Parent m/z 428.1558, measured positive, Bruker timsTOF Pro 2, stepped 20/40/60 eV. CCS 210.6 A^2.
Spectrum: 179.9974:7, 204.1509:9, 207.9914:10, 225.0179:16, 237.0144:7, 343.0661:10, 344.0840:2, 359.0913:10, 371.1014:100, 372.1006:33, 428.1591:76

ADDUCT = [M+H]+
NEUTRAL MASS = 427.1501
PRECURSOR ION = C21H26N5OS2+
FRAGMENTS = 371.1014 C18H19N4OS2+; 237.0144 C10H9N2OS2+; 204.1509 C12H18N3+
FORMULA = C21H25N5OS2
RDBE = 12
GROUPS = amide; tertiary amine; aniline nitrogen; pyridine; thiophene; thiazole
SMILES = Cc1nc(-c2ccsc2)sc1C(=O)NCc1ccc(N2CCCN(C)CC2)nc1
